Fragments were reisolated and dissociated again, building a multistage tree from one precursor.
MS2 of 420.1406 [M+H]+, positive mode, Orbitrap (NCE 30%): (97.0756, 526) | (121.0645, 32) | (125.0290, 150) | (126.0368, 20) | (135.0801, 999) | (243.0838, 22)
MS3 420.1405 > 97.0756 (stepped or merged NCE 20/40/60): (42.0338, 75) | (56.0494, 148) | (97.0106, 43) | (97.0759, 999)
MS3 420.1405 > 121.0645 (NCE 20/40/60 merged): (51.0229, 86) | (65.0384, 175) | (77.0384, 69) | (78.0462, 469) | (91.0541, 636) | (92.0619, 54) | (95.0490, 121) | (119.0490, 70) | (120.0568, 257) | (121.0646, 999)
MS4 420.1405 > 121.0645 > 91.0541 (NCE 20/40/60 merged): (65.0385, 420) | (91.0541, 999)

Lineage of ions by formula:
C20H26N3O3S2+ -(C15H17NO3S2)-> C5H9N2+
C20H26N3O3S2+ -(C12H17N3O2S2)-> C8H9O+ -(CH2O)-> C7H7+
1. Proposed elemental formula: C20H25N3O3S2
2. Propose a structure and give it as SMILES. c1c(C)nn(C(CNS(=O)(=O)CCc2ccc(OC)cc2)c2ccsc2)c1C
